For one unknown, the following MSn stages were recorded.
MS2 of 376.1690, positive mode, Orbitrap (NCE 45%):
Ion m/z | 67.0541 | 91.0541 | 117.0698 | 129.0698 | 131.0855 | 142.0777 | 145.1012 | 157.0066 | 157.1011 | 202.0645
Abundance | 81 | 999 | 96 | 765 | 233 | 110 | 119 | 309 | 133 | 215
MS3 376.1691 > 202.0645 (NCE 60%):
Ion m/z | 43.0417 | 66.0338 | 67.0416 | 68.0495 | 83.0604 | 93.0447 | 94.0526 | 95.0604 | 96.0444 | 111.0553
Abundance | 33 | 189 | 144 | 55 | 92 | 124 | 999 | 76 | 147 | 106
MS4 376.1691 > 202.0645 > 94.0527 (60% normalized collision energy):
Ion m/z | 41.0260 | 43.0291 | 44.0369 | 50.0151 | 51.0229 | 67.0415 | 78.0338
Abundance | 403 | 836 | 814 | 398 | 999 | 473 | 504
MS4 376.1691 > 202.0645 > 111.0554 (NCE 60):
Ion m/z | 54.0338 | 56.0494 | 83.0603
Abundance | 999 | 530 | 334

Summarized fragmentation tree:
C19H26N3O3S+ -(C12H14O)-> C7H12N3O2S+ -(C2H6NO2S)-> C5H6N2+
ADDUCT	[M+H]+
FORMULA	C19H25N3O3S
SMILES	CN(C)S(=O)(=O)c1ccc(NCC2(c3ccccc3)CCOCC2)nc1
